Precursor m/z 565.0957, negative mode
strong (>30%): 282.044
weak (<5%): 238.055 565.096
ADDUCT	[2M-H]-
FORMULA	C12H13NO5S
FRAGMENTS	282.044 C12H12NO5S-
GROUPS	carboxylic acid; amide; sulfone; benzene ring
SMILES	C1CS(=O)(=O)CC1NC(=O)c1ccc(C(=O)O)cc1
NAME	4-[(1,1-dioxo-1lambda6-thiolan-3-yl)carbamoyl]benzoic acid
INSTRUMENT	Bruker timsTOF Pro 2
COLLISION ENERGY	20 eV
CCS	226.2
